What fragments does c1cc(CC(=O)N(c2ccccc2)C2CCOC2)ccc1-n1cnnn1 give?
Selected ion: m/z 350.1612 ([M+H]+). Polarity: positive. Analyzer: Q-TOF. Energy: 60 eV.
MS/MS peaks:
77.0396 ... 22 = C6H5+ / 78.0350 ... 3 = C5H4N+ / 91.0547 ... 4 = C7H7+ / 94.0658 ... 7 = C6H8N+ / 104.0501 ... 20 = C7H6N+ / 118.0655 ... 5 = C8H8N+ / 130.0657 ... 3 = C9H8N+ / 131.0611 ... 100
CCS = 185.8
